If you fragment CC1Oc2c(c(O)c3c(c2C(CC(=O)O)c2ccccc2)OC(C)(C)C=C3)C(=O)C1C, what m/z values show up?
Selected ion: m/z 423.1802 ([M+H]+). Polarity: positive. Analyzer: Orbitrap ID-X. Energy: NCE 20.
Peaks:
275.128 : 100 <C16H19O4+> / 405.170 : 46 <C25H25O5+> / 107.049 : 26 / 423.181 : 20 <C25H27O6+> / 363.159 : 16 <C23H23O4+> / 149.060 : 13 <C9H9O2+> / 301.107 : 5 <C17H17O5+>
